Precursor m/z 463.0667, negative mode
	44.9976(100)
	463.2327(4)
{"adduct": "[M+HCOO]-", "neutral_mass": "418.0689", "formula": "C19H10F4N4O3", "smiles": "O=c1ccn(-c2cccc(F)c2)nc1-c1nc(-c2ccc(OC(F)(F)F)cc2)no1", "instrument": "Orbitrap ID-X", "collision_energy": "NCE 20"}
